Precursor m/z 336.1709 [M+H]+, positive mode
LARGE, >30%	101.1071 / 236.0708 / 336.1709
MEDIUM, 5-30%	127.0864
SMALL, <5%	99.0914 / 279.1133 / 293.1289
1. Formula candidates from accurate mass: C13H26F4NO2P (-0.3 ppm), C20H21N3O2 (+0.7 ppm), C13H21N9S (-1.3 ppm), C14H27Cl2N5 (-2.2 ppm), C18H26NO3P (-4.2 ppm); 20 CHNOPSFCl formulas within 5 ppm
2. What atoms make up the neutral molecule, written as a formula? C20H21N3O2
3. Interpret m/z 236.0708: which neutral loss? C5H12N2
4. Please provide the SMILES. CN1CCN(C(=O)c2cc3cc(Oc4ccccc4)ccc3[nH]2)CC1
5. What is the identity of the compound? (4-methylpiperazin-1-yl)(5-phenoxy-1H-indol-2-yl)methanone
6. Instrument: Orbitrap ID-X
7. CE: 20% (normalized)
